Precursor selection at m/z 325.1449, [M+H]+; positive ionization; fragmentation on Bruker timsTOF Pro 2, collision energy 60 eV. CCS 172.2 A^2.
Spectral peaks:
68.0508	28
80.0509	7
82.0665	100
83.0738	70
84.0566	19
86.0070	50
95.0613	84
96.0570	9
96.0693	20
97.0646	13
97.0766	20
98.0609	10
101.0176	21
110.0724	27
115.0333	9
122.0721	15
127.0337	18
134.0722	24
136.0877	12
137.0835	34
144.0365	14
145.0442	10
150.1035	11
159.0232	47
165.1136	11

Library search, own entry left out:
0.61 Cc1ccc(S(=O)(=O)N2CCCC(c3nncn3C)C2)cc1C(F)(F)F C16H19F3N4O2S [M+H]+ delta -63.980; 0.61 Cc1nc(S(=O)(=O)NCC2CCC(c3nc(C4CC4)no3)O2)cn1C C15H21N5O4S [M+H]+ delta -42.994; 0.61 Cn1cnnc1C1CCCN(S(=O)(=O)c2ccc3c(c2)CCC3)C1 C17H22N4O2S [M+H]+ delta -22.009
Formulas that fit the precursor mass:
C13H20N6O2S (+2.4 ppm), C11H25N4O3PS (-2.7 ppm), C14H29O2PS2 (+9.1 ppm), C13H22F6S (+9.2 ppm), C11H19F3N6S (+9.9 ppm); 49 CHNOPSFCl formulas within 10 ppm
Give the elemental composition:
C13H20N6O2S
Which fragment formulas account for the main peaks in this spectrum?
137.0835 C6H9N4+; 95.0613 C5H7N2+; 86.0070 C3H4NS+; 83.0738 C5H9N+; 82.0665 C5H8N+
Does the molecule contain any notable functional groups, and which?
sulfonamide; piperidine; imidazole
Elucidated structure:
Cc1nc(C2CCCCN2S(=O)(=O)c2cn(C)c(C)n2)n[nH]1
Known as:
1-[(1,2-dimethyl-1H-imidazol-4-yl)sulfonyl]-2-(5-methyl-1H-1,2,4-triazol-3-yl)piperidine
